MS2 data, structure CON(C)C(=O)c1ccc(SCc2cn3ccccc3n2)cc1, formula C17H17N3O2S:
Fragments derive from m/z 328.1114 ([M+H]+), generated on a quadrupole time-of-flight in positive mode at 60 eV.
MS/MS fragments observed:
TALL, over 30%: m/z 105.0451 131.0609 132.0687
MEDIUM, 5 to 30%: m/z 78.0343 79.0417
Ion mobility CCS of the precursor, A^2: 172.7
